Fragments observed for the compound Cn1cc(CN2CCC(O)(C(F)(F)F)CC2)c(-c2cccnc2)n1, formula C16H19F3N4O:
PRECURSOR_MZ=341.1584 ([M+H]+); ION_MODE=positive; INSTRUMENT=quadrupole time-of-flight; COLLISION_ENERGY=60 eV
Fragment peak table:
78.0340:19 (C5H4N+)
104.0497:24
105.0450:46 (C6H5N2+)
116.0502:21
117.0576:31
118.0657:19
130.0650:66
131.0609:100 (C8H7N2+)
131.0729:30
142.0531:36 (C9H6N2+)
143.0608:60 (C9H7N2+)
144.0685:16 (C9H8N2+)
145.0773:28
157.0640:51
172.0873:42 (C10H10N3+)
174.1027:48 (C10H12N3+)
CCS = 177.3
